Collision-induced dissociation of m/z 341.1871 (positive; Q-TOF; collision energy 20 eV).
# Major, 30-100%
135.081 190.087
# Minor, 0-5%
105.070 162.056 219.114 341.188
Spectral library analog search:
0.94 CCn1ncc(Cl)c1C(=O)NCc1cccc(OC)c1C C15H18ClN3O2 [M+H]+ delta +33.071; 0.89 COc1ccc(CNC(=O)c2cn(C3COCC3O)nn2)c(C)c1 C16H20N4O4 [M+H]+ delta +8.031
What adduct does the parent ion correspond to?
[M+H]+
Monoisotopic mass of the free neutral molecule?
340.1787
Formulas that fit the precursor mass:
C20H24N2O3 (+3.3 ppm), C16H30ClFO4 (-5.4 ppm), C15H22F2N6O (-7.3 ppm), C20H27ClF2 (+8.5 ppm); 41 CHNOPSFCl formulas within 10 ppm
Top-ranked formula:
C20H24N2O3
Which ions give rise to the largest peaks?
219.114 C12H15N2O2+; 190.087 C11H12NO2+; 135.081 C9H11O+; 105.070 C8H9+
Precursor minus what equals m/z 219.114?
C8H10O
Number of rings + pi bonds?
10
Top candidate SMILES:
COc1cc(C)ccc1CNC(=O)N1CCC(Oc2ccccc2)C1
